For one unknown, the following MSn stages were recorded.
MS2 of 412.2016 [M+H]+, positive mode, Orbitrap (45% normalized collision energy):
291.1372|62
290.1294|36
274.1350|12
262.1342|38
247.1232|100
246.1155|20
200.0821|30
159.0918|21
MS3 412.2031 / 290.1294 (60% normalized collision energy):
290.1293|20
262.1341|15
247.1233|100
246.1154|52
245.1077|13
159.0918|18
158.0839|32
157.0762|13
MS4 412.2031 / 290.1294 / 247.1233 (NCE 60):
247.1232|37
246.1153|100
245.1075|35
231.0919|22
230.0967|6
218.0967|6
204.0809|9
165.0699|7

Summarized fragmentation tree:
C26H26N3O2+, minus C8H10O gives C18H16N3O+, minus CHNO gives C17H15N2+
{"formula": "C26H25N3O2", "class": "Quinolines and derivatives / Aminoquinolines and derivatives", "smiles": "CCc1ccc(OCc2ccccc2C(=O)Nc2ccc3nc(C)cc(N)c3c2)cc1"}
